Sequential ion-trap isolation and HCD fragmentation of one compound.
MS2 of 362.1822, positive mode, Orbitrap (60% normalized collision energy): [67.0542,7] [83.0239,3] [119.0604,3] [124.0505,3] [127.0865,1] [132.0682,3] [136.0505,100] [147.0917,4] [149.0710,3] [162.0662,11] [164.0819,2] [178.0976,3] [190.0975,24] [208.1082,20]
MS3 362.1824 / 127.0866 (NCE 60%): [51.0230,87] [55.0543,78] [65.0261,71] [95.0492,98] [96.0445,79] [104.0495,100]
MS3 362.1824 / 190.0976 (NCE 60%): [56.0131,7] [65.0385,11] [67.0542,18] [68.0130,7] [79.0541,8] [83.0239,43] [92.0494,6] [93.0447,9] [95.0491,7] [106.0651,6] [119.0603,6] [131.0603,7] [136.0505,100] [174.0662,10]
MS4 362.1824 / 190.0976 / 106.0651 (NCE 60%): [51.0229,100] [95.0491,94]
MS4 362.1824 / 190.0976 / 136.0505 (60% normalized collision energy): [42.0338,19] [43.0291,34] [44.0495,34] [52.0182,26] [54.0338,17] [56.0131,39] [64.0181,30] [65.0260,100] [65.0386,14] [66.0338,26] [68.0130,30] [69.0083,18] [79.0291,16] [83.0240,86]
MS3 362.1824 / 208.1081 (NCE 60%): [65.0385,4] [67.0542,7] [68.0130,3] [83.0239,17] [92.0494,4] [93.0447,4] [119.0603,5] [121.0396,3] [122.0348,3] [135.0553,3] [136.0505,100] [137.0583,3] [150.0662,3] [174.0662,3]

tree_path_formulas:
C17H24N5O4+, minus C11H13N3O3 gives C6H11N2O+
C17H24N5O4+, minus C7H12N2O3 gives C10H12N3O+, minus C3H4N2O gives C7H8N+
C17H24N5O4+, minus C7H12N2O3 gives C10H12N3O+, minus C4H6 gives C6H6N3O+
C17H24N5O4+, minus C7H10N2O2 gives C10H14N3O2+
{"adduct": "[M+H]+", "formula": "C17H23N5O4", "smiles": "Cn1nc(C2CCCOC2)cc1NC(=O)C(=O)Nc1cc(C(C)C)on1"}
